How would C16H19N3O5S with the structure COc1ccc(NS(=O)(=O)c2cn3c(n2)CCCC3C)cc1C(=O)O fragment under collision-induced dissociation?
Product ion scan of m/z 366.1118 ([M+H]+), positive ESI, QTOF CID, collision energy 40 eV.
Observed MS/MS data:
167.0583 100
152.0348 56 C7H6NO3+
150.0555 46 C8H8NO2+
96.0811 18 C6H10N+
348.1008 10 C16H18N3O4S+
94.0653 9 C6H8N+
135.0919 9 C8H11N2+
151.0874 8
199.0544 8
108.0451 6 C6H6NO+
135.0320 5 C7H5NO2+
166.0500 4 C8H8NO3+
92.0491 3 C6H6N+
134.0241 3 C7H4NO2+
138.0551 3 C7H8NO2+
120.0447 3 C7H6NO+
